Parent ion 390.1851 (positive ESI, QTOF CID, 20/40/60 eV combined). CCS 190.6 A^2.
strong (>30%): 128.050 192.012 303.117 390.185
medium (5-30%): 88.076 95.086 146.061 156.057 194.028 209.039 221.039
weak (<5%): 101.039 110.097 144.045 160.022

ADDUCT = [M+H]+
CANDIDATE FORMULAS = C18H21F2N7O (+0.7 ppm), C20H27N3O3S (+1.3 ppm), C16H31F3NO2PS (+3.3 ppm), C12H23F4N7O3 (-5.2 ppm); 89 CHNOPSFCl formulas within 10 ppm
FORMULA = C20H27N3O3S
FRAGMENTS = 303.117 C16H19N2O2S+; 192.012 C9H6NO2S+; 128.050 C9H6N+; 95.086 C7H11+; 88.076 C4H10NO+
RDBE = 9
SMILES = O=S(=O)(NCC1(N2CCOCC2)CCCCC1)c1cccc2cnccc12
